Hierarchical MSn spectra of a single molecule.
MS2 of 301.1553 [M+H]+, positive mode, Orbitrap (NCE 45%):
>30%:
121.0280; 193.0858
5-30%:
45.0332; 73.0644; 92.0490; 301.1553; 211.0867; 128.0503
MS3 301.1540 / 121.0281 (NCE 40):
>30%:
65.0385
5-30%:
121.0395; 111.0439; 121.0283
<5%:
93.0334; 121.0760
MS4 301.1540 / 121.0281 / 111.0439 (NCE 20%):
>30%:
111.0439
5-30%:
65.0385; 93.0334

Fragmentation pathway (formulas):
C17H21N2O3+, minus C10H16N2O gives C7H5O2+
Formula: C17H20N2O3
Smiles: CCOCCOc1ccc(C(=O)NCc2cccnc2)cc1
